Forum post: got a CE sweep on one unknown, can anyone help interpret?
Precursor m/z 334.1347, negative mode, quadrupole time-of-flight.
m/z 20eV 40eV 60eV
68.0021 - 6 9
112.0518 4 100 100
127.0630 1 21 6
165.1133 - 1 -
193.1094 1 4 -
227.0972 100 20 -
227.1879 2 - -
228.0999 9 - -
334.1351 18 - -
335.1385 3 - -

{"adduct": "[M-H]-", "fragments": "227.0972 C9H15N4OS-", "formula": "C15H21N5O2S", "name": "2-[N-methyl-1-(4-methyl-1H-pyrrol-3-yl)formamido]-N-[5-(2-methylpropyl)-1,3,4-thiadiazol-2-yl]acetamide", "smiles": "Cc1c[nH]cc1C(=O)N(C)CC(=O)Nc1nnc(CC(C)C)s1"}
